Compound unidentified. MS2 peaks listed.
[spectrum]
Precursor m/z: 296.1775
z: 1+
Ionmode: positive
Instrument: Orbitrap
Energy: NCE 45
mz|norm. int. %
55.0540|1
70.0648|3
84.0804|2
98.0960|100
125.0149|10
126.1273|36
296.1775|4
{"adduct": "[M+H]+", "formula": "C17H26ClNO", "groups": "tertiary amine; benzene ring; piperidine; aryl chloride", "smiles": "C(COCCCc1ccc(Cl)cc1)CN1CCCCC1", "name": "Pitolisant"}
